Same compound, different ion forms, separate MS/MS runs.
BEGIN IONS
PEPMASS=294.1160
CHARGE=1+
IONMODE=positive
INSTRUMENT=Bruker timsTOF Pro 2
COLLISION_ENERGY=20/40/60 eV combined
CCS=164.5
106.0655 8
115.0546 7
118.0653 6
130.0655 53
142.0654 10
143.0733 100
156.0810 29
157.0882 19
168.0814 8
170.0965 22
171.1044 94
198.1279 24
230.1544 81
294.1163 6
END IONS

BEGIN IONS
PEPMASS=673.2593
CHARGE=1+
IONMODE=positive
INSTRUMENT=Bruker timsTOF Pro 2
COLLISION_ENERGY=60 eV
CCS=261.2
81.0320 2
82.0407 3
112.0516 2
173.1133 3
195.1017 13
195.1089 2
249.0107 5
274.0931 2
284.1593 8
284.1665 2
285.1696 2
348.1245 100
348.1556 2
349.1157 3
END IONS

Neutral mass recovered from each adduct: 325.1349 from 294.1160 as [M+H-CH3OH]+; 325.1350 from 673.2593 as [2M+Na]+.
{"formula": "C16H23NO4S", "fragments": "from the [2M+Na]+ precursor, 348.1245 C16H23NNaO4S+", "smiles": "COC(CS(=O)(=O)N1CC2(CCCC2)c2ccccc21)OC"}
